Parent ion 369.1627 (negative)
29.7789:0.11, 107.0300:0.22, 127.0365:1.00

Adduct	[M+HCOO]-
Candidate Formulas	C11H24N4O7 (0.0 ppm), C22H25Cl (+0.1 ppm), C17H22F2N2O2 (-1.3 ppm), C15H21F5N2 (+6.2 ppm), C15H30ClO3P (+7.4 ppm); 32 CHNOPSFCl formulas within 10 ppm
Formula	C17H22F2N2O2
Rdbe	7
Groups	amide, alcohol, tertiary amine, benzene ring, pyrrolidine, aryl fluoride
Smiles	O=C(Cc1ccc(F)c(F)c1)NC1CCCC1N1CCC(O)C1
Instrument	Bruker timsTOF Pro 2
Collision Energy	60 eV
Ccs	182.5
